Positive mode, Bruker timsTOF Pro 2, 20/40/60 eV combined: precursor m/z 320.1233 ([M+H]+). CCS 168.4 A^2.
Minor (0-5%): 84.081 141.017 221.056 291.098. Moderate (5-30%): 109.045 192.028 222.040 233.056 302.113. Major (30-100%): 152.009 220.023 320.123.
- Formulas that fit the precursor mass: C16H18FN3OS (+1.8 ppm), C8H23ClN5O4P (-5.0 ppm), C12H18FN3O6 (-6.1 ppm), C12H24ClF2NO2S (-7.6 ppm), C16H15F2N3O2 (+8.7 ppm); 47 CHNOPSFCl formulas within 10 ppm
- Formula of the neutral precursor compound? C16H18FN3OS
- Best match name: 1-(1-{2-[(2-fluorophenyl)methyl]-1,3-thiazole-4-carbonyl}pyrrolidin-3-yl)methanamine
- Molecular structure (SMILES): NCC1CCN(C(=O)c2csc(Cc3ccccc3F)n2)C1
